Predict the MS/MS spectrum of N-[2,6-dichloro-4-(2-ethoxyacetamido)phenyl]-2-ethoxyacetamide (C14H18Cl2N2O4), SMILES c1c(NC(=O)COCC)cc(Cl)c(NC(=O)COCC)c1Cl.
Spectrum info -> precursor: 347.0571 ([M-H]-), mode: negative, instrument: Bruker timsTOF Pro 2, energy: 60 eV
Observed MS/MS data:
[
114.0212 / 5.5;
143.0251 / 21.1;
164.9865 / 4.2 = C7H2ClN2O-;
179.0018 / 59.3 = C8H4ClN2O-;
180.0101 / 16.6;
200.9629 / 81.9 = C7H3Cl2N2O-;
205.9883 / 6.3 = C9H3ClN2O2-;
206.9965 / 100.0 = C9H4ClN2O2-
]
CCS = 182.9
